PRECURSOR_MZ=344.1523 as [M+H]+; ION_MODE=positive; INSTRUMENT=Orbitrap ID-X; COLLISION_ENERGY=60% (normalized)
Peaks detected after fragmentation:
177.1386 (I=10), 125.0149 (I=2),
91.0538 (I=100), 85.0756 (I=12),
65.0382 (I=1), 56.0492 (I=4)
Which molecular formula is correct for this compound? C19H22ClN3O
Structure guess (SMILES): N1(C(=O)NCc2ccc(Cl)cc2)CCN(Cc2ccccc2)CC1
